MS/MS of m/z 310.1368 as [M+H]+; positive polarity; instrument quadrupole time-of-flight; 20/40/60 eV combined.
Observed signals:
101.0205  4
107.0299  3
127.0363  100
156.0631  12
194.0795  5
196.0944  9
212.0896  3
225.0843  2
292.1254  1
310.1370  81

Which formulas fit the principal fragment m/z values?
196.0944 C11H12F2N+, 194.0795 C11H10F2N+, 156.0631 C8H8F2N+, 127.0363 C7H5F2+
What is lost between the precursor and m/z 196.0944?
C4H6N2O2
Which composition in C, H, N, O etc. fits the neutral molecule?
C15H17F2N3O2
Structure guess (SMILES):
Cn1cc(OC2CN(Cc3c(F)cccc3F)CC2O)cn1
